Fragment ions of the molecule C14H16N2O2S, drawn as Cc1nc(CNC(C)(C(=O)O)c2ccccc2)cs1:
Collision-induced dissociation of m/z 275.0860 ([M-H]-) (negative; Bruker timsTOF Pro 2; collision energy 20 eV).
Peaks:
strong (>30%): 112.022 [C5H6NS-] 231.096 [C13H15N2S-]
medium (5-30%): 70.996
weak (<5%): 98.007 [C4H4NS-] 216.073 [C12H12N2S-]
CCS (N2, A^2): 239.5
